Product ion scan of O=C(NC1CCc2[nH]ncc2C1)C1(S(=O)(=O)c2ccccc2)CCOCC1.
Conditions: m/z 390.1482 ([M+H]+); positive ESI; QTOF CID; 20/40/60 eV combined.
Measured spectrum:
98.0604 22 (C5H8NO+), 119.0609 15 (C7H7N2+), 120.0683 18 (C7H8N2+), 121.0763 98 (C7H9N2+), 218.1290 42 (C12H16N3O+), 248.1396 21 (C13H18N3O2+), 390.1486 100 (C19H24N3O4S+)
Ion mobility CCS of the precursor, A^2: 190.0
